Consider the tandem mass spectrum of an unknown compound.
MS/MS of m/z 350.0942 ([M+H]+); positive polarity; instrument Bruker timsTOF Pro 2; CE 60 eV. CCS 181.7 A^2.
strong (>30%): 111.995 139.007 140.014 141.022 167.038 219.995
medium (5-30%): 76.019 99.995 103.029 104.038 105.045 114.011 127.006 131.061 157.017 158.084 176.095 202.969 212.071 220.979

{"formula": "C13H20ClN3O4S", "smiles": "N(CC1CCOC1)S(=O)(=O)c1cnc(NCCCO)c(Cl)c1"}
